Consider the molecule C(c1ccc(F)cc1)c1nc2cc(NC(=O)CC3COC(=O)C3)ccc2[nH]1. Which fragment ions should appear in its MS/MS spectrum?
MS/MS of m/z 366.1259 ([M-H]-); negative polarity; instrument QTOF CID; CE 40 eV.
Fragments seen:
131.049 0.102
158.037 0.027
170.072 0.157
171.079 0.131
225.083 0.044
239.086 1.000
240.094 0.989
250.079 0.091
252.094 0.234
254.110 0.057
263.086 0.028
264.094 0.091
266.073 0.151
278.109 0.561
280.089 0.036
280.125 0.736
304.125 0.041
306.104 0.469
322.135 0.163
366.125 0.608
CCS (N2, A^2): 205.3
